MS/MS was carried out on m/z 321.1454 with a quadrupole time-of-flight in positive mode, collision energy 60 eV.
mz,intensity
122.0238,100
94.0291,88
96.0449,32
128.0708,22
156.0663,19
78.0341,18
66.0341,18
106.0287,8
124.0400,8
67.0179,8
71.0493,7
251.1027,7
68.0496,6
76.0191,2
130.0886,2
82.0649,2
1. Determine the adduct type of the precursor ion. [M+H]+
2. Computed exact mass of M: 320.1372
3. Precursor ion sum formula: C16H21N2O5+
4. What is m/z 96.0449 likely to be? C5H6NO+
5. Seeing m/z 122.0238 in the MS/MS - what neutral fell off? C10H17NO3
6. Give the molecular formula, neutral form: C16H20N2O5
7. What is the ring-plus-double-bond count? 8
8. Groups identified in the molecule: amide, pyridine, morpholine
9. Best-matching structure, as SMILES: O=C(c1ccnc(OC2CCOC2)c1)N1CC2COCC(C1)O2
